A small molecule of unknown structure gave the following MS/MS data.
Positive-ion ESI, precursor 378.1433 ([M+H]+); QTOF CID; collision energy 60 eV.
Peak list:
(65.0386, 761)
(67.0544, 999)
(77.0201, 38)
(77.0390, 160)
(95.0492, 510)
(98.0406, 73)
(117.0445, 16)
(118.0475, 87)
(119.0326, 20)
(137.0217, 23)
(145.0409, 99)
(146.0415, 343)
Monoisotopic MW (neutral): 377.1351. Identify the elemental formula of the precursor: C19H19F3N3O2+. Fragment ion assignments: 146.0415 C6H6F2NO+, 95.0492 C6H7O+, 77.0390 C6H5+, 67.0544 C5H7+, 65.0386 C5H5+. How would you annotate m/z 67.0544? C5H7+. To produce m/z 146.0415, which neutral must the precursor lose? C13H13FN2O. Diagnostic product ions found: 77.0390 = phenyl. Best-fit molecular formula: C19H18F3N3O2. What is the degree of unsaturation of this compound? 11. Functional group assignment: amide; benzene ring; pyrrolidine; trifluoromethyl; alkyne. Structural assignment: CC(C)C#CC(=O)N1CCC(c2nc(-c3ccccc3)no2)(C(F)(F)F)C1.
